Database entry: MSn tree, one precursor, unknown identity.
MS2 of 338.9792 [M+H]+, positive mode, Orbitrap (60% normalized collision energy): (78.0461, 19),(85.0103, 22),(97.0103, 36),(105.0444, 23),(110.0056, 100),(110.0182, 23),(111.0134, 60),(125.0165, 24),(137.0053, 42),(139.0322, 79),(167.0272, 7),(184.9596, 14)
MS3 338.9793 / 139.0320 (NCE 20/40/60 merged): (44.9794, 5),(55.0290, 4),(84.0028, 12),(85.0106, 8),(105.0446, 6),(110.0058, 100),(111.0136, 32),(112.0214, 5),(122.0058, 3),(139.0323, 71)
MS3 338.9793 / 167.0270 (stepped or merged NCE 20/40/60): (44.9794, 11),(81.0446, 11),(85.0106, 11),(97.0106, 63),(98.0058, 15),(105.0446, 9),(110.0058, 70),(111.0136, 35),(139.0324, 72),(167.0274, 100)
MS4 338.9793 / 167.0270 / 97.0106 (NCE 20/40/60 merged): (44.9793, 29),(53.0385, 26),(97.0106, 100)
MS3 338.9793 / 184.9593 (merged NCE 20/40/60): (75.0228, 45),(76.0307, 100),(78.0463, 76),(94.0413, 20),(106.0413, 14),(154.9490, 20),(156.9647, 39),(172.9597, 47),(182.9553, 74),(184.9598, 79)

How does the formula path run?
C13H12BrN2O2S+, minus C7H5BrO2 gives C6H7N2S+
C13H12BrN2O2S+, minus C6H5BrO gives C7H7N2OS+
C13H12BrN2O2S+, minus C6H6N2OS gives C7H6BrO+
formula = C13H11BrN2O2S
smiles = O=C(COc1cccc(Br)c1)NN=Cc1cccs1
